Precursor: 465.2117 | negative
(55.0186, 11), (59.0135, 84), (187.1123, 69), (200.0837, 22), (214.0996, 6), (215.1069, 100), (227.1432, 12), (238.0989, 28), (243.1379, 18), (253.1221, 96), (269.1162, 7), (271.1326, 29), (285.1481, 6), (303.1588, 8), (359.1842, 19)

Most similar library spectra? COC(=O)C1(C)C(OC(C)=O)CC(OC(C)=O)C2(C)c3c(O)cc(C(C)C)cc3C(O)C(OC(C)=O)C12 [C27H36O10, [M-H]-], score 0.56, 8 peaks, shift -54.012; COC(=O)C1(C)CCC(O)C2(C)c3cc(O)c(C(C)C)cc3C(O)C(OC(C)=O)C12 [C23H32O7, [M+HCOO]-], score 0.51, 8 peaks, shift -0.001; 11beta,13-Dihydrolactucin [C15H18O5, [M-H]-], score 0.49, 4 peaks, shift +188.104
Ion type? [M+HCOO]-
Neutral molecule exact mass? 420.2148
Formula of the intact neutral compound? C23H32O7
Which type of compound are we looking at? Prenol lipids / Diterpenoids
Connectivity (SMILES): COC(=O)C1(C)CCC(O)C2(C)c3c(O)cc(C(C)C)cc3C(O)C(OC(C)=O)C12
Instrument: Orbitrap ID-X
Which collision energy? NCE 60
